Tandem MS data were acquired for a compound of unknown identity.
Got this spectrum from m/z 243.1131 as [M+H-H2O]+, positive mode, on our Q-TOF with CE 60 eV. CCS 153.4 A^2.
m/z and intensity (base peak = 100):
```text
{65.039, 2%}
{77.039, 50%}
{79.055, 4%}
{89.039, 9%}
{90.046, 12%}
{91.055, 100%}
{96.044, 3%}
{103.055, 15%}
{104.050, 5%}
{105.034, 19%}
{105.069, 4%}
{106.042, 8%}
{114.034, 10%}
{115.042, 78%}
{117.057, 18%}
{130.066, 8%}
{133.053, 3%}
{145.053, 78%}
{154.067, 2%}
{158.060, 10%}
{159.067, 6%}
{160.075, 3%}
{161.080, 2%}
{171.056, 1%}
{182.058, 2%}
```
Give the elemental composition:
C14H16N2O3
Give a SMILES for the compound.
CCc1ccc(O)c(NC(=O)Cc2cc(C)on2)c1
